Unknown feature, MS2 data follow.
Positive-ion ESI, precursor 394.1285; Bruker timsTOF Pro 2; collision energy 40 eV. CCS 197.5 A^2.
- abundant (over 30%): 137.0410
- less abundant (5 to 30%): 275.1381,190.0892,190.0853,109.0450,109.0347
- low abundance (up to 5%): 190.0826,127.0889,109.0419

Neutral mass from [M+Na]+: 394.1285 - 22.9892 = 371.1393 Da.
Taking C18H18FN5O3 from the 78 candidates at 10 ppm (-0.2 ppm error, RDBE 12).
The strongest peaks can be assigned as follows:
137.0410 C8H6FO+, loss of C10H12N5NaO2
109.0450 C7H6F+, loss of C11H12N5NaO3; fluorobenzyl
Fragmentation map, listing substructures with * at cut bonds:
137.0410 *C(=O)c1cc(C)ccc1F
109.0450 *c1cc(C)ccc1F
Taken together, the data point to 4-(2-fluoro-5-methylbenzoyl)-3-[5-(1-methyl-1H-pyrazol-4-yl)-1,2,4-oxadiazol-3-yl]morpholine (C18H18FN5O3; Cc1ccc(F)c(C(=O)N2CCOCC2c2noc(-c3cnn(C)c3)n2)c1).
Chiral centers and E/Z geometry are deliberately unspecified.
